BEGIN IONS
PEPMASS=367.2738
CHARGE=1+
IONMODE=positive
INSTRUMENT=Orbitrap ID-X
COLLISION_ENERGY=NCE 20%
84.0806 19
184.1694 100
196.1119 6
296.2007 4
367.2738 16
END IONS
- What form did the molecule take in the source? [M+H]+
- What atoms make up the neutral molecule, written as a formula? C24H34N2O
- Structural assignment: CC(C)COCC(CN(Cc1ccccc1)c1ccccc1)N1CCCC1
- Name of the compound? bepridil
